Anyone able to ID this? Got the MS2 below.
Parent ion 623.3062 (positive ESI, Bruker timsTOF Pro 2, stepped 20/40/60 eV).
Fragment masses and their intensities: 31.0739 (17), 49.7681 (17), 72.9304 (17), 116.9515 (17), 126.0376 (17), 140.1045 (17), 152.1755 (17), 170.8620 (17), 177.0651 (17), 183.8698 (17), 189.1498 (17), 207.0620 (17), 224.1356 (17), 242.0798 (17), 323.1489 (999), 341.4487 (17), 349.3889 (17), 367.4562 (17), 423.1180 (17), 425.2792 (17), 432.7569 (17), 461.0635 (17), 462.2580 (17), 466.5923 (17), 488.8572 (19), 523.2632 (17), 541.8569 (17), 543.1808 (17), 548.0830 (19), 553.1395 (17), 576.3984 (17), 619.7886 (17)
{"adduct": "[2M+Na]+", "formula": "C16H20N4O2", "name": "N-[1-(5-ethylfuran-2-carbonyl)piperidin-4-yl]pyridazin-3-amine", "smiles": "CCc1ccc(C(=O)N2CCC(Nc3cccnn3)CC2)o1"}
